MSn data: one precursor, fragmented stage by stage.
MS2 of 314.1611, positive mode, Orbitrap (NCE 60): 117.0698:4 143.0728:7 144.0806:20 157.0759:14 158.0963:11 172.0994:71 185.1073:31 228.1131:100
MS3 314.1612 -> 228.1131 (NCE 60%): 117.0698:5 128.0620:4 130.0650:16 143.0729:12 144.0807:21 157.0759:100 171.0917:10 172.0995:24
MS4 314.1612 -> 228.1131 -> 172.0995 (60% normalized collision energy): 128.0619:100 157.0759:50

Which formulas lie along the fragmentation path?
C16H20N5O2+ -(C3H6N2O)-> C13H14N3O+ -(C2H2NO)-> C11H12N2+
adduct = [M+H]+
formula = C16H19N5O2
name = N-{2-[4-(1-methyl-1H-pyrazol-5-yl)phenyl]ethyl}-2-oxoimidazolidine-1-carboxamide
smiles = Cn1nccc1-c1ccc(CCNC(=O)N2CCNC2=O)cc1
